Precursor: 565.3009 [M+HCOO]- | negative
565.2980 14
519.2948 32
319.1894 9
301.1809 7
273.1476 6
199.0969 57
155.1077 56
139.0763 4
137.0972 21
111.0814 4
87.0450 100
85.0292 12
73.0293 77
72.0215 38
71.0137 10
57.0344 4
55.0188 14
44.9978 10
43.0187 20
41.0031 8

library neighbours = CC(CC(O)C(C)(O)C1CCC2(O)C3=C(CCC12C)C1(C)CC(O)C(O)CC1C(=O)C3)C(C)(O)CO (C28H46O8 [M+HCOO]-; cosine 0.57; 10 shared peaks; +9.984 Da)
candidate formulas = C19H42F2N6O8 (-1.0 ppm), C29H44O8 (-1.8 ppm), C22H44N6O6S (-3.1 ppm), C25H45F5O3S (+3.3 ppm); 86 CHNOPSFCl formulas within 5 ppm
formula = C29H44O8
fragments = 519.2948 C29H43O8-; 199.0969 C10H15O4-; 155.1077 C9H15O2-; 137.0972 C9H13O-; 87.0450 C4H7O2-; 73.0293 C3H5O2-; 72.0215 C3H4O2-; 43.0187 C2H3O-
np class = Terpenoids > Steroids > Ecdysteroids
smiles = CC1OC(=O)C(C)C1CC(O)C(C)(O)C1CCC2(O)C3=CC(=O)C4CC(O)C(O)CC4(C)C3CCC12C
name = Cyasterone
instrument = Orbitrap ID-X, MSn scans merged into one pseudo-MS2
collision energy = merged NCE 20/30/40/60
